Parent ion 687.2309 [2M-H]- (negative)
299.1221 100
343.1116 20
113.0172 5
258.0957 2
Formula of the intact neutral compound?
C18H20N2O3S
Output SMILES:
CC(C)c1ccc(C2CC2C(=O)NCc2nc(C(=O)O)cs2)cc1
Compound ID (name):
2-[({2-[4-(propan-2-yl)phenyl]cyclopropyl}formamido)methyl]-1,3-thiazole-4-carboxylic acid
Which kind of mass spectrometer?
Bruker timsTOF Pro 2
Collision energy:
40 eV
CCS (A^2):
261.9
